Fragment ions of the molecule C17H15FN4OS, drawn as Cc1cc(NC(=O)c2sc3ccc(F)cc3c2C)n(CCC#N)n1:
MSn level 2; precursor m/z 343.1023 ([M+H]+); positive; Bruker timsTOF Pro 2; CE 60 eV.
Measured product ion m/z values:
193.012 <37> (C10H6FOS+);
165.017 <100> (C9H6FS+);
145.011 <20> (C9H5S+);
133.045 <7>;
121.045 <9>;
101.039 <5>;
68.980 <3>
